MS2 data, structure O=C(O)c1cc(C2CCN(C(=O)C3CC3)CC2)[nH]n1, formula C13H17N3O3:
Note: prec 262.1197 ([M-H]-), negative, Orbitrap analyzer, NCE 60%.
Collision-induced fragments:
40.0188 [100] C2H2N-
41.9981 [37] CNO-
65.0139 [19] C3HN2-
80.0500 [49] C5H6N-
84.0449 [55] C4H6NO-
98.0606 [37] C5H8NO-
110.0610 [12] C6H8NO-
